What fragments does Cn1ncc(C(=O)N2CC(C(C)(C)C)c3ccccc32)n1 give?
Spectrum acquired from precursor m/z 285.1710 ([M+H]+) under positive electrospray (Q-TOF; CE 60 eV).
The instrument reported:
S (> 30 %)	110.035; 83.024
M (5–30 %)	118.066; 91.055
W (≤ 5 %)	117.058
Collision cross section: 164.3
